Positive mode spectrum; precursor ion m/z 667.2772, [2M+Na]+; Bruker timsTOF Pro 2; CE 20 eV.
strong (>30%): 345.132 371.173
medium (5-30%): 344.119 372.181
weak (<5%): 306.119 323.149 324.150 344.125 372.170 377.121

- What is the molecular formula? C18H18N4O2
